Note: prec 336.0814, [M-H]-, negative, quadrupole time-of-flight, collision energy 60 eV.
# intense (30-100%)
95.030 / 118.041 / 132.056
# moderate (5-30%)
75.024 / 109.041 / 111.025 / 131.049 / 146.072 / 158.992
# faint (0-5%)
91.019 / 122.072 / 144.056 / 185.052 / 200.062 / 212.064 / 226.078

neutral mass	337.0896
precursor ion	C15H15FN3O3S-
fragments	132.056 C7H6N3-; 118.041 C6H4N3-; 95.030 C6H4F-
formula	C15H16FN3O3S
groups	aniline nitrogen; sulfonamide; benzene ring; pyridine; morpholine; aryl fluoride
smiles	O=S(=O)(Nc1cccnc1N1CCOCC1)c1cccc(F)c1
